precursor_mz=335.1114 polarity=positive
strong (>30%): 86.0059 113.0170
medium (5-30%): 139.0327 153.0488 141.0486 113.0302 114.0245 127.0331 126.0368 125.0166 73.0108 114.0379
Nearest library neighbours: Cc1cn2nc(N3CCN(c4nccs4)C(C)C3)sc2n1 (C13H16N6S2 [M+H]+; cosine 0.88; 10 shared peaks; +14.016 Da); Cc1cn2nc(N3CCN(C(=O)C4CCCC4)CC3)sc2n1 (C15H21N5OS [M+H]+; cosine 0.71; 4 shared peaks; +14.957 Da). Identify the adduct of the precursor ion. [M+H]+. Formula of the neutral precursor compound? C14H18N6S2. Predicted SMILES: Cc1csc(N2CCN(c3nn4cc(C)nc4s3)CC2C)n1. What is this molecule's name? 2-methyl-1-(4-methyl-1,3-thiazol-2-yl)-4-{6-methylimidazo[2,1-b][1,3,4]thiadiazol-2-yl}piperazine. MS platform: Bruker timsTOF Pro 2. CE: 60 eV. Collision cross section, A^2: 180.6.
